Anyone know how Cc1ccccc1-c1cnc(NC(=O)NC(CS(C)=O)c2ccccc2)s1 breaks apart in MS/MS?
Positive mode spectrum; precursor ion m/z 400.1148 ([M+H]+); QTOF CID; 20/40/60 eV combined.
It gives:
m/z 78.0466 (I 45) = C6H6+
m/z 91.0545 (I 91) = C7H7+
m/z 103.0545 (I 62) = C8H7+
m/z 104.0625 (I 960) = C8H8+
m/z 115.0546 (I 51)
m/z 116.0622 (I 37)
m/z 119.0500 (I 103) = C8H7O+
m/z 134.0189 (I 68) = C8H6S+
m/z 149.0427 (I 68) = C9H9S+
m/z 167.0534 (I 999) = C9H11OS+
m/z 184.0801 (I 878) = C9H14NOS+
m/z 217.0438 (I 859) = C11H9N2OS+
